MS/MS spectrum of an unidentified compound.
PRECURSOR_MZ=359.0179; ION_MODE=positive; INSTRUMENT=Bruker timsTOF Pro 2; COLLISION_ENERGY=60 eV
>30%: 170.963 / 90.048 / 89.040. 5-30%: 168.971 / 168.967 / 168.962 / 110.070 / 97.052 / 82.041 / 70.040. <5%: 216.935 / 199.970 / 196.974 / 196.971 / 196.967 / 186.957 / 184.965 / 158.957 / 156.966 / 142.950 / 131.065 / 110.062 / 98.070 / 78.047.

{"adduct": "[M+H]+", "neutral_mass": "358.0099", "formula": "C12H15BrN4O2S", "smiles": "CCn1cnnc1CNS(=O)(=O)c1ccc(C)cc1Br"}
